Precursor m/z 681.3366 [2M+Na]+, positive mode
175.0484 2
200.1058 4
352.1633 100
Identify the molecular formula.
C18H23N3O3
What's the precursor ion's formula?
C36H46N6NaO6+
Major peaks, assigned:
352.1633 C18H23N3NaO3+
Groups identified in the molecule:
urea; benzene ring; morpholine
Identify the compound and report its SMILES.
c1cccc(C2CN(C(=O)Nc3cc(C(C)C)on3)CC(C)O2)c1
Instrument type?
Bruker timsTOF Pro 2
Which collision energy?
40 eV
Collision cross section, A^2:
280.1
